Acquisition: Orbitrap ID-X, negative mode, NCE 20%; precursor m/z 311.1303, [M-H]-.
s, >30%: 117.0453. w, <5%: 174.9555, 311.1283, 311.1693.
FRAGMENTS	117.0453 C7H5N2-
FORMULA	C20H16N4
RDBE	15
SMILES	c1ccc(N2N=C3N(c4ccccc4)C2N3c2ccccc2)cc1
